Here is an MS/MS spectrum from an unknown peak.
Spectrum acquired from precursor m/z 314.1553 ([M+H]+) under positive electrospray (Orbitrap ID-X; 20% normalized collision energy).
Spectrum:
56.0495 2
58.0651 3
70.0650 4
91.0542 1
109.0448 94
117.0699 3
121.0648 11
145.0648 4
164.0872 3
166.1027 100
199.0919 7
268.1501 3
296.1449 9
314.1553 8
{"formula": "C19H20FNO2", "smiles": "O=C(C(CO)c1ccccc1)N(Cc1ccccc1F)C1CC1"}
